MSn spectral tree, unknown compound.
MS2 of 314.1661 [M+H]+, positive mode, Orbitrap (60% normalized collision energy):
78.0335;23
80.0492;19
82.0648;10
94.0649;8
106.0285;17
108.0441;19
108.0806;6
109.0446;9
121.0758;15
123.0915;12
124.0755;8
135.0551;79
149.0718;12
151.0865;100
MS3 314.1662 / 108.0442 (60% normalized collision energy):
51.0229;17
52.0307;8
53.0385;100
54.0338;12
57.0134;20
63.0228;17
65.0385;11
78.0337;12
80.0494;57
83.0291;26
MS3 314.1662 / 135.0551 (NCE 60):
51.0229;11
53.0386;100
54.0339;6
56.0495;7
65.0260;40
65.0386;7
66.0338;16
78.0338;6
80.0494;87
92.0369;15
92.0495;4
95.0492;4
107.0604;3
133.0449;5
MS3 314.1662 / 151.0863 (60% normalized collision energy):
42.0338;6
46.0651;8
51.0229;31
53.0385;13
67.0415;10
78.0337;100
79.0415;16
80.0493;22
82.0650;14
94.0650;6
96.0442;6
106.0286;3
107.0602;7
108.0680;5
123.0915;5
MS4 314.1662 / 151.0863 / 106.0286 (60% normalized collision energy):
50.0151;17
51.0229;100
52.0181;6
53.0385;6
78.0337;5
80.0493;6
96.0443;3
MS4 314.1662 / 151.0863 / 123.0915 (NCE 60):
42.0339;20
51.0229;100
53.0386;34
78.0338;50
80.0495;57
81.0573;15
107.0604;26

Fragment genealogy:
C18H21FN3O+, minus C12H15FN2 gives C6H6NO+
C18H21FN3O+, minus C11H14FN gives C7H7N2O+
C18H21FN3O+, minus C10H10FN gives C8H11N2O+, minus C2H7N gives C6H4NO+
C18H21FN3O+, minus C10H10FN gives C8H11N2O+, minus CO gives C7H11N2+
Q: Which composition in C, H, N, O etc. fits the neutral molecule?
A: C18H20FN3O
Q: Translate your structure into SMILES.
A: CN(C)c1ccc(C(=O)N2CCC(c3ccccc3F)C2)cn1
